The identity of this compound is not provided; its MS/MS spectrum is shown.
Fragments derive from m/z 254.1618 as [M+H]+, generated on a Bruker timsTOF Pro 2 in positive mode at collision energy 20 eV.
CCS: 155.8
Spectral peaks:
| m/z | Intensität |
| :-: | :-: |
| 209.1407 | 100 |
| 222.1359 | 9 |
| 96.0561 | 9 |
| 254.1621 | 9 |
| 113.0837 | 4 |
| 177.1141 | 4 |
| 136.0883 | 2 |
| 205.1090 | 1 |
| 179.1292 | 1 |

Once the [M+H]+ adduct is accounted for, M = 254.1618 - 1.0073 = 253.1545 Da.
Entry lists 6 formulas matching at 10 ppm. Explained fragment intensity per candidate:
C8H20FN5O3 -2.0 ppm, 89%
C11H19N5O2 +2.6 ppm, 99%
C9H24N3O3P -4.0 ppm, 92%
The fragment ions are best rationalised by C11H19N5O2 (delta +2.6 ppm, RDBE 5).
The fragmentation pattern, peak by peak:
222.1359 C10H16N5O+, loss of methanol (CH4O)
209.1407 C10H17N4O+, loss of formamide (or NH3 + CO) (CH3NO)
177.1141 C9H13N4+, loss of C2H7NO2
113.0837 C4H9N4+, loss of C7H11NO2
96.0561 C4H6N3+, loss of C7H14N2O2
Spectrum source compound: COCC1(C(N)=O)CCCN1Cc1cnn(C)n1, C11H19N5O2.
